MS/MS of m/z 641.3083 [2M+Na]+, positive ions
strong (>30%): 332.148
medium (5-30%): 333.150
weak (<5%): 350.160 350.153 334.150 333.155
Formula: C17H19N5O
Precursor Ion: C34H38N10NaO2+
Instrument: Bruker timsTOF Pro 2
Collision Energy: 20 eV
Ccs: 266.2
